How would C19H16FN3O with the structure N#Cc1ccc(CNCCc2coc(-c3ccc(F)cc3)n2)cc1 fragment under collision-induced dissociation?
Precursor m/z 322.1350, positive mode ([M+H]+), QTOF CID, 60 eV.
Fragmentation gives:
75.0234 [27] C6H3+; 83.0606 [29] C4H7N2+; 89.0390 [306] C7H5+; 95.0296 [280] C6H4F+; 109.0446 [23] C7H6F+; 115.0546 [44] C9H7+; 116.0500 [1000] C8H6N+; 122.0405 [31]; 123.0245 [600]; 133.0454 [29]; 135.0613 [21]
CCS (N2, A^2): 179.1
